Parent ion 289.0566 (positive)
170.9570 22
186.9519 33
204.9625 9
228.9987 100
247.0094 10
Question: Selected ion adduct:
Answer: [M+H]+
Question: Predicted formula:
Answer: C12H16O4S2
Question: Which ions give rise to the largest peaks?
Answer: 247.0094 C9H11O4S2+, 228.9987 C9H9O3S2+, 204.9625 C6H5O4S2+, 186.9519 C6H3O3S2+, 170.9570 C6H3O2S2+
Question: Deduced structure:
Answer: CC(C)OC(=O)C(C(=O)OC(C)C)=C1SC=CS1
Question: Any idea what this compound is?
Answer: malotilate
Question: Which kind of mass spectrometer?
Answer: Orbitrap ID-X
Question: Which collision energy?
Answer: NCE 15%
